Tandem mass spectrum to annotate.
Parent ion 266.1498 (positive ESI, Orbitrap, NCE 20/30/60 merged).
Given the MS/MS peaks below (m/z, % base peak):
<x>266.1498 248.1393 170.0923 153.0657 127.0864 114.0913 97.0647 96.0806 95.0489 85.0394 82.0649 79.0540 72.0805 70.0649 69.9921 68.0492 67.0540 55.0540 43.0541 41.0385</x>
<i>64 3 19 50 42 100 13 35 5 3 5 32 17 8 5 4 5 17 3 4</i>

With [M+H]+ as the ion type, we get M = 266.1498 - 1.0073 = 265.1425.
My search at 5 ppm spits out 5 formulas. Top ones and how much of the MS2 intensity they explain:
C11H21F2N3S +0.4 ppm, 35%
C13H19N3O3 -0.4 ppm, 100%
C8H20ClN7O +2.8 ppm, 69%
C7H20N7O2P +3.4 ppm, 86%
C10H20FN3O4 -4.8 ppm, 69%
Given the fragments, C13H19N3O3 is the most plausible formula (-0.4 ppm; RDBE 6).
Fragments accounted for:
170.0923 C7H12N3O2+, loss of C6H8O
153.0657 C7H9N2O2+, loss of C6H11NO
127.0864 C6H11N2O+, loss of C7H9NO2
114.0913 C6H12NO+, loss of C7H8N2O2
97.0647 C6H9O+, loss of C7H11N3O2
96.0806 C6H10N+, loss of C7H10N2O3
79.0540 C6H7+, loss of C7H13N3O3
72.0805 C4H10N+, loss of C9H10N2O3
55.0540 C4H7+, loss of C9H13N3O3
These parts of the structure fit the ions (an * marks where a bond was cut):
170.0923 *NC(=O)Nc1cc(C(C)C)on1
153.0657 *C(=O)Nc1cc(C(C)C)on1
127.0864 *Nc1cc(C(C)C)on1
114.0913 *NC1CC2CCC1O2
The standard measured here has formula C13H19N3O3 and structure C(C)(C)c1cc(NC(=O)NC2CC3CCC2O3)no1.
